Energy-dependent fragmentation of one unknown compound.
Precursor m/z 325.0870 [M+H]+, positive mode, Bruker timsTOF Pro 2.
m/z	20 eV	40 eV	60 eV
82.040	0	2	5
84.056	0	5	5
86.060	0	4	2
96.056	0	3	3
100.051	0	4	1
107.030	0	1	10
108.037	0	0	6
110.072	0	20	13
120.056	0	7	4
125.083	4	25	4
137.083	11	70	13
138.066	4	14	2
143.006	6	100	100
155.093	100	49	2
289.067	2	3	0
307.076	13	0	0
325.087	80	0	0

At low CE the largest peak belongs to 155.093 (C6H11N4O+); by high CE, 143.006 (C7H5ClF+) is largest.
fragments: 307.076 C14H13ClFN4O+, 155.093 C6H11N4O+, 143.006 C7H5ClF+, 138.066 C6H8N3O+, 137.083 C6H9N4+, 125.083 C5H9N4+
formula: C14H14ClFN4O2
smiles: O=C(Cc1c(F)cccc1Cl)NC1CCOC1c1ncn[nH]1
